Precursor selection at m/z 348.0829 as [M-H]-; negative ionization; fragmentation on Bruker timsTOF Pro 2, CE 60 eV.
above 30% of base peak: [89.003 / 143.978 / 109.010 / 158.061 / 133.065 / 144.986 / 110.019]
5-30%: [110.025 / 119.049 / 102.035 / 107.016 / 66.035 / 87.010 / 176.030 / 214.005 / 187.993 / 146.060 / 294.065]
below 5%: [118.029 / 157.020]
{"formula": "C18H17ClFNO3", "fragments": "158.061 C10H8NO-, 144.986 C6H3ClFO-, 143.978 C6H2ClFO-, 133.065 C9H9O-, 119.049 C8H7O-, 109.010 C6H2FO-, 89.003 C6HO-, 66.035 C4H4N-", "smiles": "COc1ccccc1C1CCN(C(=O)c2cc(F)cc(Cl)c2O)C1"}
